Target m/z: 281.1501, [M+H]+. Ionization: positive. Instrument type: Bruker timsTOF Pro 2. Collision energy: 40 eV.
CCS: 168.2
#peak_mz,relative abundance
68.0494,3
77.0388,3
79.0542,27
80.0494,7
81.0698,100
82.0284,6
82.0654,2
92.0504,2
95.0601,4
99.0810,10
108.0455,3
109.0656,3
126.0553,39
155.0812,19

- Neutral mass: 280.1423
- Possible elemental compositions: C14H20N2O4 (+1.8 ppm), C15H16N6 (-2.9 ppm), C12H25O5P (-4.1 ppm), C13H25ClO4 (-4.7 ppm), C13H23F2O2P (+8.7 ppm); 18 CHNOPSFCl formulas within 10 ppm
- Based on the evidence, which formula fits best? C14H20N2O4
- Note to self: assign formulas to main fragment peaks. 155.0812 C7H11N2O2+; 126.0553 C6H8NO2+; 99.0810 C6H11O+; 81.0698 C6H9+; 79.0542 C6H7+
- If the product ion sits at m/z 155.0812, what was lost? C7H10O2
- Structure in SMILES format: CC1(C)CCC(C(=O)N2CC(c3cc(CO)on3)C2)O1
